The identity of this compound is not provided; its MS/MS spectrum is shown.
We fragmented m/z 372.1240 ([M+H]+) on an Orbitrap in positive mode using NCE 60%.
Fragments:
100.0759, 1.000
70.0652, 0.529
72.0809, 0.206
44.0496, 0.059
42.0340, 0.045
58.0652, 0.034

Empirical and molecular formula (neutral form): C17H23Cl2N3O2
SMILES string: CN1CCOC(C(=O)N2CCCN(c3ccc(Cl)c(Cl)c3)CC2)C1
